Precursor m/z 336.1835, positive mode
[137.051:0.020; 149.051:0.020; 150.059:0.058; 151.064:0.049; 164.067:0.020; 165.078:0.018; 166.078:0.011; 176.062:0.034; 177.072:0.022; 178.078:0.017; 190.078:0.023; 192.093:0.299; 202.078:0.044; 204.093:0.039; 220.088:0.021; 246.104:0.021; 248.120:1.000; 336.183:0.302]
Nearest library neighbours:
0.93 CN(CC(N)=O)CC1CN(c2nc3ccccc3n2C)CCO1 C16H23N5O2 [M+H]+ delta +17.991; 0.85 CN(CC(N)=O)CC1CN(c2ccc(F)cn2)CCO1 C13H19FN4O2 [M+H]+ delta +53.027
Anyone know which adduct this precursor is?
[M+H]+
Based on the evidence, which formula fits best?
C16H22FN5O2
Identify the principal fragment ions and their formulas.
248.120 C13H15FN3O+, 192.093 C10H11FN3+, 150.059 C8H7FN2+
Structural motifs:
amide, tertiary amine, benzene ring, morpholine, imidazole, aryl fluoride
2D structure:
CN(CC(N)=O)CC1CN(c2nc3c(F)cccc3n2C)CCO1
Instrument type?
Bruker timsTOF Pro 2
Collision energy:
stepped 20/40/60 eV
CCS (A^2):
172.1
